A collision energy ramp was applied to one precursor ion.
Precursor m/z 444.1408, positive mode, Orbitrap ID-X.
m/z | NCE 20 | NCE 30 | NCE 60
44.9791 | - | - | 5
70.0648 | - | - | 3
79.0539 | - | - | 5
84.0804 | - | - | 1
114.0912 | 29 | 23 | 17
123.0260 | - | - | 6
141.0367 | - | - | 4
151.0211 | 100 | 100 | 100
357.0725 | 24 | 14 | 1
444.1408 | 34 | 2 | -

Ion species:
[M+H]+
What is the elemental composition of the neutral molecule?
C22H25N3O3S2
Identify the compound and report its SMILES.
C(=O)(c1ccc(SC)cc1)N(CCN1CCOCC1)c1nc2cc(OC)ccc2s1
